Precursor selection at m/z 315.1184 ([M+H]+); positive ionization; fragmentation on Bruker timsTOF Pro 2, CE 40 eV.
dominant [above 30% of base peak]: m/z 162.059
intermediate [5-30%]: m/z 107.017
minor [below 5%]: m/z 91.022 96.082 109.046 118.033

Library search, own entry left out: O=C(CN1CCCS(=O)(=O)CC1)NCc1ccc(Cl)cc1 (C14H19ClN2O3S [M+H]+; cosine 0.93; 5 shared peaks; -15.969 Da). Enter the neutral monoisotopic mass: 314.1100. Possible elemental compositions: C14H19FN2O3S (+3.4 ppm), C15H20FO4P (+8.9 ppm), C12H27O3PS2 (-8.9 ppm); 53 CHNOPSFCl formulas within 10 ppm. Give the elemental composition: C14H19FN2O3S. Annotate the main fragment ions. 162.059 C6H12NO2S+; 118.033 C4H8NOS+; 109.046 C7H6F+; 107.017 C3H7O2S+. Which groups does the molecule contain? amide; sulfone; tertiary amine; benzene ring; aryl fluoride. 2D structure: O=C(CN1CCCS(=O)(=O)CC1)NCc1ccccc1F.
